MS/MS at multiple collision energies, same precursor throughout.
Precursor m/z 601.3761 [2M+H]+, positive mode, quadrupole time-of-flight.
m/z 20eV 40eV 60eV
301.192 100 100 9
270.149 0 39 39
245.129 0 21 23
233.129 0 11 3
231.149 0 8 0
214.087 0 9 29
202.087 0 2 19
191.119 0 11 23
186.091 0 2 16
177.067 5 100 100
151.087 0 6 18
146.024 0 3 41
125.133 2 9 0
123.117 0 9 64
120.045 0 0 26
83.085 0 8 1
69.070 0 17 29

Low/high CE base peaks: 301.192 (C18H25N2O2+) / 177.067 (C9H9N2O2+).
Question: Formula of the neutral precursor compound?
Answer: C18H24N2O2
Question: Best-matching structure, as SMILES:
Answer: CNC(=O)c1cccc(NC(=O)C2C(C=C(C)C)C2(C)C)c1
